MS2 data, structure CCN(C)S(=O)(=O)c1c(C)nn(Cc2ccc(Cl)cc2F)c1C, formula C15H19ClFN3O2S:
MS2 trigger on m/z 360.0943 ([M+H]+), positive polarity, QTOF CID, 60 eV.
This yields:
83.0289 31
107.0295 164 C7H4F+
108.0370 99 C7H5F+
116.9904 50
143.0064 999 C7H5ClF+
Collision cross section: 179.6
